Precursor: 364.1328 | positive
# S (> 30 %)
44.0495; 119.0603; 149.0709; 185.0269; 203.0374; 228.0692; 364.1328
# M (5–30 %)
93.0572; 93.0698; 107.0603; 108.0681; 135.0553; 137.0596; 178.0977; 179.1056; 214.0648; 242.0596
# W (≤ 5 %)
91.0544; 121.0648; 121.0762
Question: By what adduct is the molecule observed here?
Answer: [M+H]+
Question: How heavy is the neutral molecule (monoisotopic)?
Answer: 363.1253
Question: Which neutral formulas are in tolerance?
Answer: C17H21N3O4S (+0.7 ppm), C15H23F2N3OS2 (+1.3 ppm), C15H23FNO6P (+2.3 ppm), C13H28F2NO2PS2 (-3.3 ppm), C14H19F6NO3 (-3.8 ppm); 49 CHNOPSFCl formulas within 5 ppm
Question: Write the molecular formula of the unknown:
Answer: C17H21N3O4S
Question: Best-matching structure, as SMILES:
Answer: COc1ccc(C)cc1S(=O)(=O)N(C)CC(=O)NCc1ccncc1
Question: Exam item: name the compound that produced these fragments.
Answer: 2-[[(2-methoxy-5-methylphenyl)sulfonyl](methyl)amino]-N-(4-pyridinylmethyl)acetamide
Question: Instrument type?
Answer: Orbitrap ID-X
Question: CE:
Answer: NCE 30%
